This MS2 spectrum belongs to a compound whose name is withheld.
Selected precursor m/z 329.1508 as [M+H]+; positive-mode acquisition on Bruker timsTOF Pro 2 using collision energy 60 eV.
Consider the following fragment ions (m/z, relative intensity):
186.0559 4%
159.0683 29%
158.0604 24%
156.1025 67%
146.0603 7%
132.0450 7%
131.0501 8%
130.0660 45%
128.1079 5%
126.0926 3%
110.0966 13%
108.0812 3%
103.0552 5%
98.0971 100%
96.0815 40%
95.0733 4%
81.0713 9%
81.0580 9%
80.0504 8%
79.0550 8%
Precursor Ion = C18H21N2O4+
Formula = C18H20N2O4
Rdbe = 10
Smiles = CC1CN(C(=O)Cn2ccc(=O)c3ccccc32)CC1(C)C(=O)O
